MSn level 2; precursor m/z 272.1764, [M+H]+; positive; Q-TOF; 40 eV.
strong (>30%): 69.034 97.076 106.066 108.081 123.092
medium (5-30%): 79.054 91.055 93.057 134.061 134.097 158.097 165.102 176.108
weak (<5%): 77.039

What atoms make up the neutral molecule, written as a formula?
C16H21N3O
Best-matching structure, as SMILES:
c1c(C)nn(C(C)CC(=O)Nc2ccc(C)cc2)c1C
